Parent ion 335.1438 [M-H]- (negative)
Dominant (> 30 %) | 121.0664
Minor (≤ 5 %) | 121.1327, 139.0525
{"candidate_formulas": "C17H24N2O3S (+0.9 ppm), C18H25O4P (+6.0 ppm), C15H21FN6S (-6.4 ppm), C9H23ClF2N6O3 (+6.7 ppm), C9H21ClN10O2 (-7.9 ppm); 50 CHNOPSFCl formulas within 10 ppm", "formula": "C17H24N2O3S", "precursor_ion": "C17H23N2O3S-", "groups": "imide; urea; thioether; benzene ring", "smiles": "CSCCC1NC(=O)N(CCCOc2cc(C)ccc2C)C1=O", "instrument": "Bruker timsTOF Pro 2", "collision_energy": "40 eV", "ccs": "186.0"}
